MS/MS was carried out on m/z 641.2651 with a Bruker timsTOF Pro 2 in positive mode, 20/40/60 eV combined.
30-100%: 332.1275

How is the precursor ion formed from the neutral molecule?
[2M+Na]+
Which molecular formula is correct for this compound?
C16H20FNO4
